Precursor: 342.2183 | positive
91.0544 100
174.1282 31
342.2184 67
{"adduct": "[M+H]+", "candidate_formulas": "C20H27N3O2 (+2.0 ppm), C15H25F2N7 (-8.6 ppm), C10H31N9S2 (-9.8 ppm); 30 CHNOPSFCl formulas within 10 ppm", "formula": "C20H27N3O2", "fragments": "174.1282 C12H16N+, 91.0544 C7H7+", "groups": "amide, tertiary amine, benzene ring, piperidine", "smiles": "Cc1noc(C)c1CC(=O)N(C)C1CCN(Cc2ccccc2)CC1", "instrument": "Bruker timsTOF Pro 2", "collision_energy": "20/40/60 eV combined", "ccs": "180.3"}
